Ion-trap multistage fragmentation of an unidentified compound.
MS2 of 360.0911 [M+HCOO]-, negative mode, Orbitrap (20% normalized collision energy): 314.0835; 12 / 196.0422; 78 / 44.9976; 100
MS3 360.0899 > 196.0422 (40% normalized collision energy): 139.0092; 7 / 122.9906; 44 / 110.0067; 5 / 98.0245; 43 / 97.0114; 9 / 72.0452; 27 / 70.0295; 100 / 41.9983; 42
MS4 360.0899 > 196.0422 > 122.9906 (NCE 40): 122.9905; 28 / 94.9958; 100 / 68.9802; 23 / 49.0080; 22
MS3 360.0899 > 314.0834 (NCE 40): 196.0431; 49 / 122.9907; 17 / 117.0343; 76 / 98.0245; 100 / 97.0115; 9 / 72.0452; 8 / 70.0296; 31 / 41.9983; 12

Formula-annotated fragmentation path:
C18H18NO5S- -(CH2O2)-> C17H16NO3S-
1. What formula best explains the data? C17H17NO3S
2. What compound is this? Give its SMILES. CC(O)(CNC(=O)Cc1ccsc1)c1cc2ccccc2o1
